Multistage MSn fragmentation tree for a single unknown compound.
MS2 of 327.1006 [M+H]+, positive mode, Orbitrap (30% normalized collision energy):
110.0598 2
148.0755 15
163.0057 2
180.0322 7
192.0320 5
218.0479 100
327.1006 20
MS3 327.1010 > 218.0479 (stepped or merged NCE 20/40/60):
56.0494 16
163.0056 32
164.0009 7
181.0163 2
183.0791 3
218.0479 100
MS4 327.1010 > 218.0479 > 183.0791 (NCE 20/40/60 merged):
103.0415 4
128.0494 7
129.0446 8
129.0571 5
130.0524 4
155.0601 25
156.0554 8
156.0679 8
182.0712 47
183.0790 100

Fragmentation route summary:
C17H16ClN4O+ -(C6H7NO)-> C11H9ClN3+ -(Cl)-> C11H9N3+
1. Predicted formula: C17H15ClN4O
2. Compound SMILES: Cc1cc(OC2CN(c3ncnc4ccc(Cl)cc34)C2)ccn1
